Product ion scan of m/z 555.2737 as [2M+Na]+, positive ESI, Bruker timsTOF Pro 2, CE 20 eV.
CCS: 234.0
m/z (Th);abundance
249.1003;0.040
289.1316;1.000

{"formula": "C17H18N2O", "precursor_ion": "C34H36N4NaO2+", "fragments": "289.1316 C17H18N2NaO+, 249.1003 C14H14N2NaO+", "name": "N-(but-3-yn-2-yl)-N,4,6-trimethylquinoline-8-carboxamide", "smiles": "C#CC(C)N(C)C(=O)c1cc(C)cc2c(C)ccnc12"}
